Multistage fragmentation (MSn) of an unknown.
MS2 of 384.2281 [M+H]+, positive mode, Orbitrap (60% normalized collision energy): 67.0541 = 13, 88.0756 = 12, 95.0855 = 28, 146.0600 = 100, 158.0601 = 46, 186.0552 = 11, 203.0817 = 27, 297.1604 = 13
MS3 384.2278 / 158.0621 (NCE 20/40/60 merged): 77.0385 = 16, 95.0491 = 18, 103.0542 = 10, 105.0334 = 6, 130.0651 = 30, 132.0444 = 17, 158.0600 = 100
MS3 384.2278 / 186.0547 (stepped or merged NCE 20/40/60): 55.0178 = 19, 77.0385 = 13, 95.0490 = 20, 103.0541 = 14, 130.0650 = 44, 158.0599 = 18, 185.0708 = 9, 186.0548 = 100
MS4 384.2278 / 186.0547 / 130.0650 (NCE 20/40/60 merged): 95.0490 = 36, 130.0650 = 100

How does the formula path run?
C22H30N3O3+, minus C11H22N2O gives C11H8NO2+, minus C2O2 gives C9H8N+
Formula: C22H29N3O3
Smiles: O=C(Cn1ccc(=O)c2ccccc21)NCC1(N2CCOCC2)CCCCC1
